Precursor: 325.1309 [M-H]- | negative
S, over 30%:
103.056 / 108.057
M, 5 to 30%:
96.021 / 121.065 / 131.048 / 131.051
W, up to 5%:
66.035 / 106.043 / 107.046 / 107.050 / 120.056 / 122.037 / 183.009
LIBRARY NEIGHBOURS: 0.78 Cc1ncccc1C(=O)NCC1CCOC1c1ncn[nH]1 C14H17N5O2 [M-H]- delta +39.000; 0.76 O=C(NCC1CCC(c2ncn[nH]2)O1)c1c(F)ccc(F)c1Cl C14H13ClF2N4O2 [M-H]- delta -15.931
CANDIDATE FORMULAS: C17H18N4O3 (+0.9 ppm), C14H27FO3S2 (-1.2 ppm), C13H23FO8 (+1.5 ppm), C14H22ClF3N2O (+2.8 ppm); 47 CHNOPSFCl formulas within 10 ppm
FORMULA: C17H18N4O3
RDBE: 11
GROUPS: amide; benzene ring; furan
SMILES: Cc1c(C(=O)NCC2CCOC2c2ncn[nH]2)oc2ccccc12
INSTRUMENT: Bruker timsTOF Pro 2
COLLISION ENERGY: 60 eV
CCS: 179.8
